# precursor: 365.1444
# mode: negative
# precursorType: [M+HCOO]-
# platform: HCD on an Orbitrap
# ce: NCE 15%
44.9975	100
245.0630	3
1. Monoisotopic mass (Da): 320.1460
2. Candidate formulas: C13H19F3N4O2 (+0.6 ppm), C11H24N6OS2 (+2.8 ppm), C14H24O8 (-2.9 ppm); 18 CHNOPSFCl formulas within 5 ppm
3. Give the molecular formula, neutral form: C13H19F3N4O2
4. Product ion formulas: 44.9975 CHO2-
5. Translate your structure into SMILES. C(F)(F)(F)C1CCc2nnc(CNC(=O)OC(C)(C)C)n2C1
